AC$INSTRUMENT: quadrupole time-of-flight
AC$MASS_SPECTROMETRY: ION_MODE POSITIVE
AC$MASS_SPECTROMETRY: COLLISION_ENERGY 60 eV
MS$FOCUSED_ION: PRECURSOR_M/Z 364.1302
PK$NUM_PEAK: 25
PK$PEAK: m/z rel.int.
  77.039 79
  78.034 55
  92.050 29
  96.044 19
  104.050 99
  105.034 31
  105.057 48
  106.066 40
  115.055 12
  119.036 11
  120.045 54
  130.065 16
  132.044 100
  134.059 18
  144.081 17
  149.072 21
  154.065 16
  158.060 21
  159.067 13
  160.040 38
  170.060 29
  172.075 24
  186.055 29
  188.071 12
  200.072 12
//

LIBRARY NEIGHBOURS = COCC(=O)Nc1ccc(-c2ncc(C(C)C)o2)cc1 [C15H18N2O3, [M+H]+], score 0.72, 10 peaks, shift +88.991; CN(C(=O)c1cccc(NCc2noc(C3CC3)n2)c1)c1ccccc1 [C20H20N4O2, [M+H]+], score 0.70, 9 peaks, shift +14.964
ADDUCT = [M+H]+
NEUTRAL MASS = 363.1219
FORMULA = C20H17N3O4
PRECURSOR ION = C20H18N3O4+
DIAGNOSTIC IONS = 105.034 = benzoyl, 77.039 = phenyl
SMILES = NC(=O)c1ccc(NC(=O)COc2cccc(Oc3ccccn3)c2)cc1
